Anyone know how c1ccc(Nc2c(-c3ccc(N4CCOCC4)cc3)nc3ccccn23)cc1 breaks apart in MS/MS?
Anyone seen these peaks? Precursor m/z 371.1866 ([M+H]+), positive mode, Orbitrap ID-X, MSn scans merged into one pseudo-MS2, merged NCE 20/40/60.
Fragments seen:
m/z 371.1863; 100% [C23H23N4O+] | 268.1445; 28% | 221.0948; 12% | 193.0760; 5% [C13H9N2+] | 164.1069; 49% [C10H14NO+] | 123.0552; 6% | 120.0807; 22% [C8H10N+] | 119.0729; 4% [C8H9N+] | 118.0650; 7% [C8H8N+] | 105.0446; 6% | 96.0443; 14% | 91.0541; 8% | 78.0337; 5% | 77.0384; 4% [C6H5+] | 51.0229; 5% [C4H3+] | 45.0335; 4% [C2H5O+].
